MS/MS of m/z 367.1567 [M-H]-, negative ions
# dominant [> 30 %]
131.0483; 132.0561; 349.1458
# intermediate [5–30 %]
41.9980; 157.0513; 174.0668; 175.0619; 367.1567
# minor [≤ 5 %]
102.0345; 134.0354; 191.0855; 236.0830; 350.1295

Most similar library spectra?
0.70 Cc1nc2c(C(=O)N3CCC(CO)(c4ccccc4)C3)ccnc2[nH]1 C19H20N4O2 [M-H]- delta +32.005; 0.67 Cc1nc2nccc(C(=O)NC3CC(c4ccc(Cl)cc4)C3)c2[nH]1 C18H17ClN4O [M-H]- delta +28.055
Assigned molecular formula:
C23H20N4O
What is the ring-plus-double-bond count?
16
Molecular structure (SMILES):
Cc1nc2nccc(C(=O)N3CCc4ccccc4C3c3ccccc3)c2[nH]1
MS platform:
Orbitrap ID-X
Collision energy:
45% (normalized)
